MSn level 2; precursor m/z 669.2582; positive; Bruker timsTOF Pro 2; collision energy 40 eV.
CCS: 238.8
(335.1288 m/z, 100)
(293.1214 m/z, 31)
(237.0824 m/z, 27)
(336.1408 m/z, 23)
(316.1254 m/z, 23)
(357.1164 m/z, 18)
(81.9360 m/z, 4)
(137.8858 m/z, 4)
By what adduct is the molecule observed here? [2M+H]+. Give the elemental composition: C16H16F2N4O2. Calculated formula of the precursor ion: C32H33F4N8O4+. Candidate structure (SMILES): Cc1nnc(C23CCC2CCN3C(=O)c2ccc(C(F)F)nc2)o1.
